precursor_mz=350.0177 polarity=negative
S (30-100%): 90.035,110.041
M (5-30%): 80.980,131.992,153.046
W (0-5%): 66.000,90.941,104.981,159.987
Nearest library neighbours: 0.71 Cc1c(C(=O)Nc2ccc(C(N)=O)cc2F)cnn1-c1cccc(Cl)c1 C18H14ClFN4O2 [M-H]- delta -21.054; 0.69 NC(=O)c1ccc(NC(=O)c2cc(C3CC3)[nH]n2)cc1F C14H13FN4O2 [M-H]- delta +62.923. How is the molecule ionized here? [M-H]-. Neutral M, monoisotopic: 351.0245. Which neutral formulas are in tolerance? C15H11ClFN3O2S (+1.5 ppm), C15H14ClN3OS2 (-4.9 ppm), C15H6ClN7O2 (-6.2 ppm), C12H11F2NO7S (+7.3 ppm); 118 CHNOPSFCl formulas within 10 ppm. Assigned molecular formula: C15H11ClFN3O2S. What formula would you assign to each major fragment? 110.041 C6H5FN-; 90.035 C6H4N-; 80.980 C4HS-. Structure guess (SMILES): NC(=O)c1cc(NCc2cnoc2-c2ccc(Cl)s2)ccc1F. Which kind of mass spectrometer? Bruker timsTOF Pro 2. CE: 60 eV. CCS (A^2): 174.7.
